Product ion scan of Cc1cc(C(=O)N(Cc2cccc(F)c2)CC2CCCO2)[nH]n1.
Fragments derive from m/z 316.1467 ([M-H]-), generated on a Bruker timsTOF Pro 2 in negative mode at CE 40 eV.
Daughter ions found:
strong (>30%): 81.0464 215.0629
medium (5-30%): 108.0333 122.0419 163.0876 176.0810 232.0888
weak (<5%): 65.0147 95.0308 109.0452 134.0417 188.0519 195.1134 298.1343
